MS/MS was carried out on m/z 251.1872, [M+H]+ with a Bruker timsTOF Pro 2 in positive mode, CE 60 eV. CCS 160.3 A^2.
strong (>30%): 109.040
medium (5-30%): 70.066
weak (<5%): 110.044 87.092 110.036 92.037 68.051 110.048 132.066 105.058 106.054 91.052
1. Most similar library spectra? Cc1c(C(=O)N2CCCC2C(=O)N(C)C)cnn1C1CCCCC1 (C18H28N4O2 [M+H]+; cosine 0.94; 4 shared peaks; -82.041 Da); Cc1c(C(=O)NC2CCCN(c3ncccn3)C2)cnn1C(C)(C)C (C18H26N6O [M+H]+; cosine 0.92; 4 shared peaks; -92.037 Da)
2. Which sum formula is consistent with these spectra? C13H22N4O
3. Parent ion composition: C13H23N4O+
4. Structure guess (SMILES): Cc1cc(C(=O)N2CCC(N)C2)nn1C(C)(C)C
5. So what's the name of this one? (3R)-1-(1-tert-butyl-5-methyl-1H-pyrazole-3-carbonyl)pyrrolidin-3-amine
